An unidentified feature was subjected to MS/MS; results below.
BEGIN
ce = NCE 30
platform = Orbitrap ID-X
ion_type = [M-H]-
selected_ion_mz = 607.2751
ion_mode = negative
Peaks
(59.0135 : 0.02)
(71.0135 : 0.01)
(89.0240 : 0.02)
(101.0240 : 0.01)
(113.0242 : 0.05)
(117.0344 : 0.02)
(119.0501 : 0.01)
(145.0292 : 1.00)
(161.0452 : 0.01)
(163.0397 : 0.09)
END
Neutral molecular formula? C31H44O12
Moieties: ester, phenol, alcohol, glycoside, benzene ring, prenyl
Proposed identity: ligurobustoside C
Inferred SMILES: CC(C)=CCCC(C)=CCOC1OC(CO)C(OC(=O)C=Cc2ccc(O)cc2)C(OC2OC(C)C(O)C(O)C2O)C1O
Dominant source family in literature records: Oleaceae
